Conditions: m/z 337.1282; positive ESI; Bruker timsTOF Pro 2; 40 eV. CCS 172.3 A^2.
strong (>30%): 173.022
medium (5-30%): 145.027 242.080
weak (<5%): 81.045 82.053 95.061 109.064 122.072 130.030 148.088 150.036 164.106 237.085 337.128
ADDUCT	[M+H]+
CANDIDATE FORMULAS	C11H21N4O6P (+3.1 ppm), C16H15F3N4O (+3.4 ppm), C14H25Cl2F3O (-7.5 ppm); 68 CHNOPSFCl formulas within 10 ppm
FORMULA	C16H15F3N4O
PRECURSOR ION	C16H16F3N4O+
FRAGMENTS	242.080 C12H11F3NO+, 173.022 C8H4F3O+, 145.027 C7H4F3+
SMILES	O=C(c1ccccc1C(F)(F)F)N1CCN(c2cnccn2)CC1
